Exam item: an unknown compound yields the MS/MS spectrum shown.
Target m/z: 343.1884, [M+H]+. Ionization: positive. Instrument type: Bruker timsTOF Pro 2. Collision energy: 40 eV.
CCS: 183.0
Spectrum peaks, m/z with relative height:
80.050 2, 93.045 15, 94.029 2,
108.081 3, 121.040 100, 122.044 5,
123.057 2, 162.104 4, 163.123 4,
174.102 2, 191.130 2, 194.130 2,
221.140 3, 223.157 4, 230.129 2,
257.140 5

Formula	C17H22N6O2
Smiles	COCc1n[nH]c(C2CN(C(=O)c3cncnc3C)CC2C2CC2)n1
Name	5-[(3R,4R)-3-cyclopropyl-4-[3-(methoxymethyl)-1H-1,2,4-triazol-5-yl]pyrrolidine-1-carbonyl]-4-methylpyrimidine
